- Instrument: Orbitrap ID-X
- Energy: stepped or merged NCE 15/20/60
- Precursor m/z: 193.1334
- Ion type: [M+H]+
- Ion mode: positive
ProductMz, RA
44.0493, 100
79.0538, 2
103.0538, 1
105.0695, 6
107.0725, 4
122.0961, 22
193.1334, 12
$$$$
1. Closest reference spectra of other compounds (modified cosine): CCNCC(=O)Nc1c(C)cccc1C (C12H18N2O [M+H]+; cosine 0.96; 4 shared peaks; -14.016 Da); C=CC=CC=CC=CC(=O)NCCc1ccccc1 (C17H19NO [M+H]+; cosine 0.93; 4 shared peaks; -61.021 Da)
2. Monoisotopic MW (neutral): 192.1263
3. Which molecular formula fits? C11H16N2O
4. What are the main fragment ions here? 122.0961 C8H12N+, 105.0695 C8H9+, 44.0493 C2H6N+
5. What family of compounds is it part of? Benzenoids > Benzene and substituted derivatives > Xylenes
6. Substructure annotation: amide; primary amine; benzene ring
7. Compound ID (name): tocainide
8. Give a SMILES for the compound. Cc1cccc(C)c1NC(=O)C(C)N
